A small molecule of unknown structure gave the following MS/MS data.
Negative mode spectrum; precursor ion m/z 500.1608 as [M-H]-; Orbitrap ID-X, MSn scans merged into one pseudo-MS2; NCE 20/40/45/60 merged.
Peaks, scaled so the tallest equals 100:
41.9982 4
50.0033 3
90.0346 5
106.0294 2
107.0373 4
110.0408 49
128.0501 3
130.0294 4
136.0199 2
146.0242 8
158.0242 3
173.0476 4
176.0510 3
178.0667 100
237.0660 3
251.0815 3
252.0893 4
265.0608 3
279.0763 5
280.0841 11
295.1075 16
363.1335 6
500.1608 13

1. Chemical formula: C28H24FN3O5
2. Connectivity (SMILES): c1cnc2cc(OC)c(OC)cc2c1Oc1ccc(NC(=O)C2(C(=O)Nc3ccc(F)cc3)CC2)cc1
3. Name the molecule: Cabozantinib
